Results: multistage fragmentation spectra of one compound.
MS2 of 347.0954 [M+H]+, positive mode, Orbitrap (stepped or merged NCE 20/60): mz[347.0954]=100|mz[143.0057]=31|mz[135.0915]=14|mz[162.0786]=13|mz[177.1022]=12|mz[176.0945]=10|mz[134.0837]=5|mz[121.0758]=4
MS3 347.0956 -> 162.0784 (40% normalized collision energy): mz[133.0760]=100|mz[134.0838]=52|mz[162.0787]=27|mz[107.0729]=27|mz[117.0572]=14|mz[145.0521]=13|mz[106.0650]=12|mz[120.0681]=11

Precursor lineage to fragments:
C18H17ClFN2O2+ -(C9H7ClFO)-> C9H10N2O+
formula	C18H16ClFN2O2
smiles	Fc1cccc(Cl)c1CC(=O)Nc1ccc2c(c1)CCC(=O)N2C
name	2-(2-CHLORO-6-FLUOROPHENYL)-N-(1-METHYL-2-OXO-1,2,3,4-TETRAHYDROQUINOLIN-6-YL)ACETAMIDE
